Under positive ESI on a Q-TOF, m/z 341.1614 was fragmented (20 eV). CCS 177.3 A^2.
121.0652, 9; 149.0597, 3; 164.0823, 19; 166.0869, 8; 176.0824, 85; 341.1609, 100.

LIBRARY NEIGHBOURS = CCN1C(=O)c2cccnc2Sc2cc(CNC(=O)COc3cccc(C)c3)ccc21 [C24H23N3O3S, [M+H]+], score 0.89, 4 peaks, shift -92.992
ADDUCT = [M+H]+
FORMULA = C18H20N4O3
FRAGMENTS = 176.0824 C9H10N3O+; 164.0823 C8H10N3O+; 121.0652 C8H9O+
RDBE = 11
GROUPS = amide, methoxy, benzene ring, pyrazole, pyrimidine
SMILES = c1c(=O)[nH]n2c(C)c(CNC(=O)Cc3ccccc3OC)c(C)nc12
